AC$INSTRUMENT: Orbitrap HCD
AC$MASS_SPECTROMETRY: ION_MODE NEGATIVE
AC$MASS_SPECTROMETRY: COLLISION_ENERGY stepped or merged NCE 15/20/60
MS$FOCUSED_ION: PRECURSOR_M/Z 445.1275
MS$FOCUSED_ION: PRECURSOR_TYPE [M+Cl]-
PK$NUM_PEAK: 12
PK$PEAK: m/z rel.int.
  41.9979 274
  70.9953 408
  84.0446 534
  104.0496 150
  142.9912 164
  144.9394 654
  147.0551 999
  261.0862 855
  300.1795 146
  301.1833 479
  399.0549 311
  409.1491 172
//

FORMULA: C21H22N4O5
CLASS: Organic acids and derivatives > Carboxylic acids and derivatives > Amino acids, peptides, and analogues
NAME: N-{4-[(1,3-benzodioxol-5-ylmethyl)amino]-4-oxobutyl}-3-hydroxyquinoxaline-1(2H)-carboxamide
SMILES: N(CCCC(=O)NCc1ccc2c(c1)OCO2)C(=O)N1CC(=O)Nc2ccccc21
